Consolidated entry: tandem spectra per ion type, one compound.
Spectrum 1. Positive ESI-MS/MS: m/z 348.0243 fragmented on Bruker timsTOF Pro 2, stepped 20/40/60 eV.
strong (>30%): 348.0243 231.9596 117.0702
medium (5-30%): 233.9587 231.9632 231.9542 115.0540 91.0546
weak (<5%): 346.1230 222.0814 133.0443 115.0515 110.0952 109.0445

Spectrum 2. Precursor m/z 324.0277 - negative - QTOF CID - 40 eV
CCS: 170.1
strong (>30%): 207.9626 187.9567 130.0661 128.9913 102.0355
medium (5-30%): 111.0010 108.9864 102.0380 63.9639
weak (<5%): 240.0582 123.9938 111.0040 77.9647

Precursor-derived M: 325.0351 from 348.0243 as [M+Na]+; 325.0350 from 324.0277 as [M-H]-.
1. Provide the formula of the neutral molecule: C15H13ClFNO2S
2. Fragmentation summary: from the [M-H]- precursor, 187.9567 C6H3ClNO2S-, 130.0661 C9H8N-, 128.9913 C6H3ClF-, 111.0010 C6H4Cl-, 102.0355 C7H4N-
3. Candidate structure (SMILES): O=S(=O)(NC1CCc2ccccc21)c1ccc(Cl)cc1F
